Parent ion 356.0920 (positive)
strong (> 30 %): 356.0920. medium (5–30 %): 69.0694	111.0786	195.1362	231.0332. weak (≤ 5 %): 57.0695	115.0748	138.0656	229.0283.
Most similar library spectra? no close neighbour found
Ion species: [M+H]+
Anyone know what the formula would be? C16H19Cl2N3O2
Formula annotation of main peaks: 231.0332 C11H13Cl2O+; 195.1362 C10H17N3O+; 111.0786 C5H9N3+
SMILES: Cc1nc(C)n(C(Oc2ccc(Cl)cc2Cl)C(=O)C(C)(C)C)n1
MS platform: Orbitrap ID-X
Which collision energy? NCE 20%
